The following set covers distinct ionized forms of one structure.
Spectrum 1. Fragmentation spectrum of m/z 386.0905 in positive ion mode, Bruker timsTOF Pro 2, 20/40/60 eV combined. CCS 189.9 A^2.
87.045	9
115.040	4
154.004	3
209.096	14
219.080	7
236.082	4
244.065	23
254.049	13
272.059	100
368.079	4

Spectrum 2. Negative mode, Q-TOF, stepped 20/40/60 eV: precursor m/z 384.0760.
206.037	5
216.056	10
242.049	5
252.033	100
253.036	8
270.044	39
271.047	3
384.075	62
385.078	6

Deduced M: 385.0832 from 386.0905 as [M+H]+; 385.0833 from 384.0760 as [M-H]-.
{"formula": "C19H16ClN3O4", "fragments": "from the [M+H]+ precursor, 272.059 C14H11ClN3O+, 254.049 C14H9ClN3+, 244.065 C13H11ClN3+, 236.082 C14H10N3O+, 87.045 C4H7O2+", "smiles": "n1c(O)c(-c2ccc(Cl)cc2NC(=O)CCCC(=O)O)nc2ccccc12"}
